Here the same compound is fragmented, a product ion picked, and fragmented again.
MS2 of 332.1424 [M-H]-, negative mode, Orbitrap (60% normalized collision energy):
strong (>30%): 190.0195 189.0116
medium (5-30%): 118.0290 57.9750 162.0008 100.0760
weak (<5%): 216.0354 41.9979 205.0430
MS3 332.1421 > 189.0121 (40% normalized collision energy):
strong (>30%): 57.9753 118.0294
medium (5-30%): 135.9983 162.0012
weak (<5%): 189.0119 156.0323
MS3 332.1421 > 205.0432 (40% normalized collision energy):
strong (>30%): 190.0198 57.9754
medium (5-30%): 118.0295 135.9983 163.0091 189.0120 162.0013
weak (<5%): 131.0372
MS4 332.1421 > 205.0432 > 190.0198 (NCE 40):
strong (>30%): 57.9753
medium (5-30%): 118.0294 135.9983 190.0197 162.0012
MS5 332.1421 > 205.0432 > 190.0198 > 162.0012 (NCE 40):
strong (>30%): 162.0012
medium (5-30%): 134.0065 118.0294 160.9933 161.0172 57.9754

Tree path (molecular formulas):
C17H22N3O2S- -(C8H17NO)-> C9H5N2OS-
C17H22N3O2S- -(C7H13NO)-> C10H9N2OS- -(CH3)-> C9H6N2OS- -(CH2N)-> C8H4NOS-
{"formula": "C17H23N3O2S", "name": "N-(2-((5-(4-methoxyphenyl)-1H-imidazol-2-yl)thio)ethyl)pivalamide", "smiles": "C(=O)(NCCSc1ncc(-c2ccc(OC)cc2)[nH]1)C(C)(C)C"}
